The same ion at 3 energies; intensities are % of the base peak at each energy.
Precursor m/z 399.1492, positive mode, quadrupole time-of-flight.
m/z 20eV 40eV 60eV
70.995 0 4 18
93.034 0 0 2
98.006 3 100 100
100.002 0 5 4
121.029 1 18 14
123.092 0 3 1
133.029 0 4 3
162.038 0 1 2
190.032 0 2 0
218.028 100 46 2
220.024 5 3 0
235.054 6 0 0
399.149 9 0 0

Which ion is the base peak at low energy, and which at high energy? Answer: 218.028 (C11H8NO2S+) and 98.006 (C4H4NS+), respectively.
{"adduct": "[M+H]+", "formula": "C20H22N4O3S", "smiles": "c1cc(C(=O)NC2(c3noc(C)n3)CCCCC2)ccc1OCc1cscn1"}
